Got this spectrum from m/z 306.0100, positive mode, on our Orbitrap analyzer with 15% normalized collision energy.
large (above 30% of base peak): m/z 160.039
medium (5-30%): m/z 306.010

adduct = [M+H]+
neutral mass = 305.0026
formula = C13H8ClN3O2S
fragments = 160.039 C9H6NO2+
smiles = O=C1c2ccccc2C(=O)N1CSc1ccc(Cl)nn1
name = 2-{[(6-chloro-3-pyridazinyl)sulfanyl]methyl}-1H-isoindole-1,3(2H)-dione
